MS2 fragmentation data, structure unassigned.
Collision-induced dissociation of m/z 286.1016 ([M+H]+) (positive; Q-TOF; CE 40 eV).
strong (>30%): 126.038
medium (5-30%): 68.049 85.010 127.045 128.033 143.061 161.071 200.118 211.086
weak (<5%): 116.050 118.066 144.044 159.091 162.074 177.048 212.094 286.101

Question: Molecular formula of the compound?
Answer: C15H15N3OS
Question: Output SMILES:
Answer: Cc1nc(C)c(Cn2cnc3c(C)cccc3c2=O)s1
